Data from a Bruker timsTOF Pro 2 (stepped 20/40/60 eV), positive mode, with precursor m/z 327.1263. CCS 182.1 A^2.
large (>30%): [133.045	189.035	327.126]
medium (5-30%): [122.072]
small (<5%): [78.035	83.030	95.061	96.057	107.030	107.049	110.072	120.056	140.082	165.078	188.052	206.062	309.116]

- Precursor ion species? [M+H]+
- Candidate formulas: C17H15FN4O2 (+3.4 ppm), C12H16ClFN8 (+6.1 ppm), C14H16F6N2 (-8.4 ppm), C15H23N2O2PS (-8.5 ppm), C22H15FN2 (-8.9 ppm); 54 CHNOPSFCl formulas within 10 ppm
- Which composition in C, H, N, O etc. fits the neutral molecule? C17H15FN4O2
- Precursor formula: C17H16FN4O2+
- Assigned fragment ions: 189.035 C11H6FO2+; 133.045 C9H6F+; 122.072 C6H8N3+
- Name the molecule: 5-(2-fluorophenyl)-N-{5H,6H,7H,8H-[1,2,4]triazolo[1,5-a]pyridin-6-yl}furan-2-carboxamide
- Canonical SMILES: O=C(NC1CCc2ncnn2C1)c1ccc(-c2ccccc2F)o1
